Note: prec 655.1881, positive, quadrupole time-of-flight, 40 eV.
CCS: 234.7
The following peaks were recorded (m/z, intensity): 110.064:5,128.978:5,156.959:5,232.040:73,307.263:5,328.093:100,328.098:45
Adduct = [2M+H]+
Formula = C13H17N3O5S
Smiles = Cc1cc(S(=O)(=O)N2CCOC(c3nnc(C)o3)C2)c(C)o1
